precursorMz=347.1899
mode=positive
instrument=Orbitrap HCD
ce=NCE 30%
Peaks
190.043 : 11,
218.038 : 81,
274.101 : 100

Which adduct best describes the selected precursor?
[M+H]+
Major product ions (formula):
274.101 C14H16N3OS+, 218.038 C10H8N3OS+, 190.043 C9H8N3S+
Formula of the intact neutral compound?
C18H26N4OS
Calculate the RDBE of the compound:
8
Substructures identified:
amide, thioether, benzene ring, pyrimidine
Write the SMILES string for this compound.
CCCCNc1nc(SCC(=O)NC(C)CC)nc2ccccc12
